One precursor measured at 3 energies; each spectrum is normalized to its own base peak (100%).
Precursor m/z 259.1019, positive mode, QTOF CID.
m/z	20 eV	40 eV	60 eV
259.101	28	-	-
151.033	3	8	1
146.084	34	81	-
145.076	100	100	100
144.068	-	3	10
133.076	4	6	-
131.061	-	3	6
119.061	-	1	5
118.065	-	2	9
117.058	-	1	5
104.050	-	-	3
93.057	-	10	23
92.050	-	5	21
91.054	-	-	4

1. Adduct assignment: [M+H]+
2. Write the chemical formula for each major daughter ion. 146.084 C9H10N2+; 145.076 C9H9N2+
3. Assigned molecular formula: C13H14N4S
4. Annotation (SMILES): Cc1cnc(NCc2cnc3c(C)cccn23)s1
